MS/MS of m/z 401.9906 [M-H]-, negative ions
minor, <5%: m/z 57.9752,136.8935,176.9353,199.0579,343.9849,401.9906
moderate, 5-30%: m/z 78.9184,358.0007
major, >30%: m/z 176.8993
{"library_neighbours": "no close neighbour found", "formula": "C17H14BrN3O2S", "fragments": "358.0007 C16H13BrN3S-; 78.9184 Br-", "neutral_losses": "CO2 (carbon dioxide) to 358.0007", "class": "Azoles / Triazoles", "smiles": "O=C(O)CSc1nnc(Br)n1-c1ccc(C2CC2)c2ccccc12", "name": "Lesinurad", "instrument": "Orbitrap ID-X", "collision_energy": "NCE 15%"}
